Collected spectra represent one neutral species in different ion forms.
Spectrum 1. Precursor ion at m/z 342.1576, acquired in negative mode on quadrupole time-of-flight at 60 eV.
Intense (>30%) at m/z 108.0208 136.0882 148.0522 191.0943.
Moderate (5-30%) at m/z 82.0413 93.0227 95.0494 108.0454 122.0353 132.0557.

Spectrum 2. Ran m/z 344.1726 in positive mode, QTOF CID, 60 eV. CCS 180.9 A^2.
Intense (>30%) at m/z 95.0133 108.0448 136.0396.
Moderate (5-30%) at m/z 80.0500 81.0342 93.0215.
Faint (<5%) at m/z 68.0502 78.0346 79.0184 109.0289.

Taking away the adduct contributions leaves 343.1649 from 342.1576 as [M-H]-; 343.1653 from 344.1726 as [M+H]+.
Formula: C17H21N5O3
Fragments: from the [M+H]+ precursor, 136.0396 C7H6NO2+, 108.0448 C6H6NO+, 81.0342 C5H5O+, 80.0500 C5H6N+, 79.0184 C5H3O+
Smiles: c1[nH]nc(C2CCCN(C(=O)c3ccc(OC)nc3)C2)c1NC(C)=O
